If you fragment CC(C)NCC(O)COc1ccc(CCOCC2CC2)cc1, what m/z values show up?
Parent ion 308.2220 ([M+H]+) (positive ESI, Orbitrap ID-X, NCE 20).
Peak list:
<peaks>
  <ion mz="72.0802" intensity="0.03" label="C4H10N+"/>
  <ion mz="98.0959" intensity="0.02" label="C6H12N+"/>
  <ion mz="116.1065" intensity="0.08" label="C6H14NO+"/>
  <ion mz="308.2218" intensity="1.00" label="C18H30NO3+"/>
</peaks>
